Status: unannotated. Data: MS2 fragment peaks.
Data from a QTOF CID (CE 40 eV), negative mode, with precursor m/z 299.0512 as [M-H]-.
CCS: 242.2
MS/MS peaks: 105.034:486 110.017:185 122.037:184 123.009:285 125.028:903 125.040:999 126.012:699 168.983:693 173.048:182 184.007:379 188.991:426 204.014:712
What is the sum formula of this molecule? C12H13FN2O4S
DBE: 7
Tentative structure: COc1ccc(S(=O)(=O)Nc2onc(C)c2C)c(F)c1
